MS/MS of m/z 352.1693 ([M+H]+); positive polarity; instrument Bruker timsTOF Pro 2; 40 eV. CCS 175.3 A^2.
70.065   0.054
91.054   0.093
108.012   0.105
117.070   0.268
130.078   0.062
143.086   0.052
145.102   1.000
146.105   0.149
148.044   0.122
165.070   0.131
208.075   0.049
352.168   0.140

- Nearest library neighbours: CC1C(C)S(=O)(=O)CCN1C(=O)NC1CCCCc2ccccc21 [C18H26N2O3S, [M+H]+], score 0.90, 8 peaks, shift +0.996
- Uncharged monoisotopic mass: 351.1617
- Assigned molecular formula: C17H25N3O3S
- Predicted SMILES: CS(=O)(=O)N1CC(CNC(=O)NCC2CCCc3ccccc32)C1
